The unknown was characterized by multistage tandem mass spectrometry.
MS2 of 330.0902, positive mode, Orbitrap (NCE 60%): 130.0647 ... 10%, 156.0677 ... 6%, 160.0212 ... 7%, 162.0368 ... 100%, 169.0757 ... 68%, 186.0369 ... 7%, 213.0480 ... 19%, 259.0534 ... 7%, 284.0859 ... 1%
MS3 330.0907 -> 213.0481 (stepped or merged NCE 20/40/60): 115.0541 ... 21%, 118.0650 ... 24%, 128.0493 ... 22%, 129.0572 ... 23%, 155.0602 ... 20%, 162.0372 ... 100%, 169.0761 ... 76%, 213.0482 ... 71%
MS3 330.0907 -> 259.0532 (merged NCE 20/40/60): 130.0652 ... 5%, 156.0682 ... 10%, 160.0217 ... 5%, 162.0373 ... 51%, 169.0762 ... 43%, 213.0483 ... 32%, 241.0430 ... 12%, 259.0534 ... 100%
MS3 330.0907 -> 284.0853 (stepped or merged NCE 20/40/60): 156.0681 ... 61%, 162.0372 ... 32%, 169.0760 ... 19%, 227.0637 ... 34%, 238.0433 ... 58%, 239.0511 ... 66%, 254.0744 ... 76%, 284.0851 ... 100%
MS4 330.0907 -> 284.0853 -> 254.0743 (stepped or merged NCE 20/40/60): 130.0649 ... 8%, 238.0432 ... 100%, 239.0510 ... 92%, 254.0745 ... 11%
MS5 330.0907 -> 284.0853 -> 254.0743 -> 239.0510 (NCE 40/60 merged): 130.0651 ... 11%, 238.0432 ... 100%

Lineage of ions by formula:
C16H16N3O3S+ -(C4H7NO3)-> C12H9N2S+
C16H16N3O3S+ -(CH2O2)-> C15H14N3OS+ -(CH2O)-> C14H12N3S+ -(CH3)-> C13H9N3S+
ADDUCT	[M+H]+
FORMULA	C16H15N3O3S
SMILES	COC(=O)CNC(=O)c1csc(-c2cc3ccccc3n2C)n1
